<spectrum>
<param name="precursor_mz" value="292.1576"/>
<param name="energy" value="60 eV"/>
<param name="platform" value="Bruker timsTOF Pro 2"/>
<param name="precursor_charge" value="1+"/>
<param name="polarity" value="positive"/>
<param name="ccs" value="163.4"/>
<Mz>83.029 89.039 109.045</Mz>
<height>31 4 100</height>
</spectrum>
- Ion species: [M+H]+
- From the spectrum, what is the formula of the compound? C14H18FN5O
- Peak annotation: 109.045 C7H6F+, 89.039 C7H5+
- What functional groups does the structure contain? alcohol, benzene ring, piperidine, aryl fluoride
- Give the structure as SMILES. OCC1CCN(c2nnnn2Cc2ccccc2F)CC1
